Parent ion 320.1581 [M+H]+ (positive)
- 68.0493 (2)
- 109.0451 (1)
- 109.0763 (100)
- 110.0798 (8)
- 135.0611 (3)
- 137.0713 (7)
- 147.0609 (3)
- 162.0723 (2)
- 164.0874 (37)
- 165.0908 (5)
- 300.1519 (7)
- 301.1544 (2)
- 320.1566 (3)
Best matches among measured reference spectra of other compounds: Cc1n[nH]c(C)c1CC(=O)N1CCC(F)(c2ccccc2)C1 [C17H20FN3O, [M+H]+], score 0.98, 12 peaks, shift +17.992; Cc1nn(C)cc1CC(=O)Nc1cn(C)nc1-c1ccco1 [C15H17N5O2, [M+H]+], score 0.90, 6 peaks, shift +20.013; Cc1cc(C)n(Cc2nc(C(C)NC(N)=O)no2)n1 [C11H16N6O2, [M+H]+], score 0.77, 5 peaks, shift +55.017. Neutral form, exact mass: 319.1496. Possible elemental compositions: C12H17N9O2 (+0.9 ppm), C9H21ClF3N7 (+2.9 ppm), C17H19F2N3O (+3.8 ppm), C12H19F6N3 (+7.9 ppm), C16H27ClFNS (-8.9 ppm); 30 CHNOPSFCl formulas within 10 ppm. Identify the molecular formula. C17H19F2N3O. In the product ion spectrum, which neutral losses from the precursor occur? FH (hydrogen fluoride) to 300.1519. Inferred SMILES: Cc1n[nH]c(C)c1CC(=O)N1CCC(F)(c2ccccc2F)C1. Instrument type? Bruker timsTOF Pro 2. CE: 40 eV. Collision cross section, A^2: 182.9.
